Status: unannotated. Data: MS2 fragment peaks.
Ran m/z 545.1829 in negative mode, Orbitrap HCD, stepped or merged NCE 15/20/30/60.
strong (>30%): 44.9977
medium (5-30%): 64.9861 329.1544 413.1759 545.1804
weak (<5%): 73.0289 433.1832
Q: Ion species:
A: [M+HCOO]-
Q: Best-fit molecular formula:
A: C25H31F3O5S
Q: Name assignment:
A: Fluticasone propionate
Q: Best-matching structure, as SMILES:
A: CCC(=O)OC1(C(=O)SCF)C(C)CC2C3CC(F)C4=CC(=O)C=CC4(C)C3(F)C(O)CC21C
